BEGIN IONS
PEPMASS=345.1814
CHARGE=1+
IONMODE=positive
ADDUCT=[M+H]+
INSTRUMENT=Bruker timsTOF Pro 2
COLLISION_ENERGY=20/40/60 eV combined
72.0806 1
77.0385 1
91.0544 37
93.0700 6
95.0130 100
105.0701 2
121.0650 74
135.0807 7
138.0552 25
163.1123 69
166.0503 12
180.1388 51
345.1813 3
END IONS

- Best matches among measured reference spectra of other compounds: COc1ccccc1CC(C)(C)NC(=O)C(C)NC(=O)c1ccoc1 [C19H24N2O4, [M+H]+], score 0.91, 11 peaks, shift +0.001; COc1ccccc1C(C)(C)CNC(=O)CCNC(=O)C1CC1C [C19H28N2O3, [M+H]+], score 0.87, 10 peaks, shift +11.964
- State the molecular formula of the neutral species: C19H24N2O4
- Can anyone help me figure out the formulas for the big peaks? 180.1388 C11H18NO+, 163.1123 C11H15O+, 95.0130 C5H3O2+
- Substructure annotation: amide, methoxy, benzene ring, furan
- Structure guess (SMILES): COc1ccccc1C(C)(C)CNC(=O)C(C)NC(=O)c1ccoc1
